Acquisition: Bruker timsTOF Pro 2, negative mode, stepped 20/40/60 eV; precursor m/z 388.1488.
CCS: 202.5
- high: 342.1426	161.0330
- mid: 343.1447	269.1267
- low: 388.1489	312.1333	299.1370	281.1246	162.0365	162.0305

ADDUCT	[M+HCOO]-
NEUTRAL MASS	343.1508
FORMULA	C16H20F3N3O2
FRAGMENTS	342.1426 C16H19F3N3O2-; 299.1370 C15H18F3N2O-; 269.1267 C14H16F3N2-; 161.0330 C6H4F3N2-
NEUTRAL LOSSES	CH2O2 (formic acid from the adduct) to 342.1426
GROUPS	amide, pyridine, piperidine, trifluoromethyl
SMILES	NC(=O)C1CCOC1C1CCN(c2ccnc(C(F)(F)F)c2)CC1
